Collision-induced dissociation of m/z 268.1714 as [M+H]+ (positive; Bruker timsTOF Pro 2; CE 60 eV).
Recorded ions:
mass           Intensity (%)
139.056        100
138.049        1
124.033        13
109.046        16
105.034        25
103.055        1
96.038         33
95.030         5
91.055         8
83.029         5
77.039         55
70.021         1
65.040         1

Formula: C15H22FNO2
Smiles: COc1ccc(CCC(=O)NC(C)(C)CC)cc1F
